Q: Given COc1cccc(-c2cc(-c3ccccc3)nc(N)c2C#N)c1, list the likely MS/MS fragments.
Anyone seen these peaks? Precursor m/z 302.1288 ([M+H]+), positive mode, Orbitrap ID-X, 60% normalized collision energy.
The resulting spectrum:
ProductMz	I	ion
259.1100	100
258.1021	15	C17H12N3+
242.0835	14	C17H10N2+
208.0990	13
302.1289	9	C19H16N3O+
233.0949	8
287.1052	8	C18H13N3O+
286.0973	5	C18H12N3O+
156.0675	2
